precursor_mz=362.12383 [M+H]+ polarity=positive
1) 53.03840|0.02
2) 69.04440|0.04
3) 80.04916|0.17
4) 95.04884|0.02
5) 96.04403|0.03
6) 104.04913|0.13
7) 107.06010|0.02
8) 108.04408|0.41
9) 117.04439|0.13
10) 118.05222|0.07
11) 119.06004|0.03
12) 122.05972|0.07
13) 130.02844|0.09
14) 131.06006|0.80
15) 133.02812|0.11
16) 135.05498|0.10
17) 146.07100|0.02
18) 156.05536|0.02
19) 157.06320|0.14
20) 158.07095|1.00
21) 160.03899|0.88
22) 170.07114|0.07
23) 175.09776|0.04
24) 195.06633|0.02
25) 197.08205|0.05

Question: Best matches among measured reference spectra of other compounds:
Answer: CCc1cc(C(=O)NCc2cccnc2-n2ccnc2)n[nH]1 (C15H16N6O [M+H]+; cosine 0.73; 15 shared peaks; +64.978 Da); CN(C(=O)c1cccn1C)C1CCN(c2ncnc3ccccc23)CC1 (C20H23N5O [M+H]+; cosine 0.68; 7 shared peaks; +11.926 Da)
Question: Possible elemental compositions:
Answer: C14H16ClN9O (-0.2 ppm), C17H17F2N5S (-2.0 ppm), C19H15N5O3 (-2.6 ppm), C13H28ClNO4S2 (+4.8 ppm); 44 CHNOPSFCl formulas within 5 ppm
Question: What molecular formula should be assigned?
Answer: C19H15N5O3
Question: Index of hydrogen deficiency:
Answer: 15
Question: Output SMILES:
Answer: O=C(CN1C(=O)c2ccccc2C1=O)NCc1cccnc1-n1ccnc1
Question: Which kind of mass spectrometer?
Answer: Orbitrap ID-X
Question: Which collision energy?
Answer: 60% (normalized)
